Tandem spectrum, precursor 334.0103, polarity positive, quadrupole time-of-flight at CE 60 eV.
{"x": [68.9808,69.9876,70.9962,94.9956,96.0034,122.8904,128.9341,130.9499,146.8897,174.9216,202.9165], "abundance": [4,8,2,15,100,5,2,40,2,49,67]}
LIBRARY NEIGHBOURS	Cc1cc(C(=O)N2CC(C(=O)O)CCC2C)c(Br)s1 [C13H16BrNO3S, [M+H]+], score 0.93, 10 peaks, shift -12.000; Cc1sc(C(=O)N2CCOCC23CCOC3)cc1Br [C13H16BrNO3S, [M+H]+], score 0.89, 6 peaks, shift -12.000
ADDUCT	[M+H]+
FORMULA	C12H16BrNO3S
GROUPS	carboxylic acid; amide; thiophene; aryl bromide
SMILES	CCC(C)C(NC(=O)c1cc(C)sc1Br)C(=O)O
